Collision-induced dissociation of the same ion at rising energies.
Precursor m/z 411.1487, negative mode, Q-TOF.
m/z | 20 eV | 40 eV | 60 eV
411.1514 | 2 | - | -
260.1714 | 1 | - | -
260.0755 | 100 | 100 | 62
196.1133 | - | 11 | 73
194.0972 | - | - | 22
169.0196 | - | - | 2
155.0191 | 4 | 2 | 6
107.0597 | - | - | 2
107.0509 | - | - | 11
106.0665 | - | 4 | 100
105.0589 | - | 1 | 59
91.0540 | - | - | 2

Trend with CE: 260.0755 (C14H14NO2S-) dominant early, 106.0665 (C7H8N-) dominant late.
Q: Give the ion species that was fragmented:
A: [M-H]-
Q: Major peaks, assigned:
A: 260.0755 C14H14NO2S-, 106.0665 C7H8N-, 105.0589 C7H7N-
Q: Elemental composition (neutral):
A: C21H24N4O3S
Q: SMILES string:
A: Cc1ccc(N(CCC(=O)Nc2cnn(C)c2)S(=O)(=O)c2ccc(C)cc2)cc1
